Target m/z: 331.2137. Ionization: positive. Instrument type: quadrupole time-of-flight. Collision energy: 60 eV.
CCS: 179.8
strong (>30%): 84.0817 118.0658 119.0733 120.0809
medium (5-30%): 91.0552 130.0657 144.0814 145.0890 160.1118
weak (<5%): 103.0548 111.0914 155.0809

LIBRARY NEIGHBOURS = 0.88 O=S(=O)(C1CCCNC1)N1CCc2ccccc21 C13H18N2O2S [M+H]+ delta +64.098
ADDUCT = [M+H]+
NEUTRAL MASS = 330.2056
CANDIDATE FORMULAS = C15H27FN4O3 (-0.9 ppm), C10H28ClFN8O (+1.7 ppm), C9H28FN8O2P (+2.2 ppm), C16H31N2O3P (-2.4 ppm), C18H26N4O2 (+2.6 ppm); 20 CHNOPSFCl formulas within 10 ppm
FORMULA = C18H26N4O2
FRAGMENTS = 160.1118 C11H14N+; 120.0809 C8H10N+; 119.0733 C8H9N+; 118.0658 C8H8N+; 84.0817 C5H10N+
SMILES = CC(CNC(=O)NC1CCCCNC1=O)N1CCc2ccccc21
